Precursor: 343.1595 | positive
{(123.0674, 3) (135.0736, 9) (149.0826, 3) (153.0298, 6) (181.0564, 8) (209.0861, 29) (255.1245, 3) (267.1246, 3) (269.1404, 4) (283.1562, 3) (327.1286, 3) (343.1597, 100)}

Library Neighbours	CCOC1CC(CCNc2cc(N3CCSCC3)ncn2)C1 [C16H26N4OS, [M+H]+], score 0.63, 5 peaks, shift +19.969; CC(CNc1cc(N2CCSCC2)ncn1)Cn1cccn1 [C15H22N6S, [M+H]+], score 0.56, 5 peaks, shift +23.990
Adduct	[M+H]+
Formula	C18H22N4OS
Name	5-methoxy-2-[6-(thiomorpholin-4-yl)pyrimidin-4-yl]-1,2,3,4-tetrahydroisoquinoline
Smiles	COc1cccc2c1CCN(c1cc(N3CCSCC3)ncn1)C2
Instrument	Bruker timsTOF Pro 2
Collision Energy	20/40/60 eV combined
Ccs	188.5
